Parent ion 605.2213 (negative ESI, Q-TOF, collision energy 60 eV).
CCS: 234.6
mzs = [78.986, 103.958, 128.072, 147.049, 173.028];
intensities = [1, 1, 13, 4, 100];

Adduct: [2M-H]-
Formula: C13H21NO5S
Fragments: 173.028 C7H9O3S-, 147.049 C6H11O2S-, 128.072 C6H10NO2-
Name: 2-{1-[2-(cyclopentanesulfonyl)acetyl]pyrrolidin-2-yl}acetic acid
Smiles: O=C(O)CC1CCCN1C(=O)CS(=O)(=O)C1CCCC1
